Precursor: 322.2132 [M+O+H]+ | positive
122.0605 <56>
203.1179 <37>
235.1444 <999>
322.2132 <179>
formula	C17H27N3O2
precursor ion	C17H28N3O3+
fragments	235.1444 C13H19N2O2+; 203.1179 C12H15N2O+; 122.0605 C7H8NO+
smiles	COC1CC(CN2CCCC2)N(Cc2ncc(C3CC3)o2)C1
instrument	Bruker timsTOF Pro 2
collision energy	20 eV
ccs	177.7
